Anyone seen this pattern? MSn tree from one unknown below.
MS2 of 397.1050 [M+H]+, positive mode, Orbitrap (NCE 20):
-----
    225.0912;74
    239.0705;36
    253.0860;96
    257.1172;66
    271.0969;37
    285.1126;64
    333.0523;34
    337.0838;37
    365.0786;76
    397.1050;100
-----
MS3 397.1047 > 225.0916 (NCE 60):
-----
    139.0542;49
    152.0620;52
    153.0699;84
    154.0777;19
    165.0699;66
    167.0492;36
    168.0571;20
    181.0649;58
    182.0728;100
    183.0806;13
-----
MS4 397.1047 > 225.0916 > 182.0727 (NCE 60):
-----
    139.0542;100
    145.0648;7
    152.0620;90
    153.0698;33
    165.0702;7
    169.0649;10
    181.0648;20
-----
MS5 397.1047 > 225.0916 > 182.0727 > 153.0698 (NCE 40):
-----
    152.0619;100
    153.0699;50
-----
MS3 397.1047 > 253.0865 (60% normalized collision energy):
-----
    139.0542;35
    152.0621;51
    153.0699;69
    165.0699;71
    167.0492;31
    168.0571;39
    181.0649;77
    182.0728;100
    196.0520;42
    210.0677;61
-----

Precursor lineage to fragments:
C18H22O8P+ -(C2H9O5P)-> C16H13O3+
1. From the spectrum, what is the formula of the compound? C18H21O8P
2. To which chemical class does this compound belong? Phenylpropanoids and polyketides > Stilbenes
3. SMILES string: COc1ccc(C=Cc2cc(OC)c(OC)c(OC)c2)cc1OP(=O)(O)O
4. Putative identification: Fosbretabulin
